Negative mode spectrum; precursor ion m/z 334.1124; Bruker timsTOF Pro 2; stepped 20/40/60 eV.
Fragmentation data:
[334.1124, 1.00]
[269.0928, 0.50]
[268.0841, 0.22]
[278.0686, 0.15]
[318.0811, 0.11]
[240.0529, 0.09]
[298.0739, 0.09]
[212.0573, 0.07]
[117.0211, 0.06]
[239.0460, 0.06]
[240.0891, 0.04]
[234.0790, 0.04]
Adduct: [M-H]-
What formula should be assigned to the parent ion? C15H14F2N5O2-
Loss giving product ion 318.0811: CH4
Elemental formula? C15H15F2N5O2
Q: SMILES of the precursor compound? CCn1cnc2c(Nc3ccc(OC(F)F)c(OC)c3)ncnc21
